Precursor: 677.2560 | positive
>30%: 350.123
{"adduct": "[2M+Na]+", "formula": "C16H17N5O3", "instrument": "Bruker timsTOF Pro 2", "collision_energy": "20/40/60 eV combined", "ccs": "267.5"}
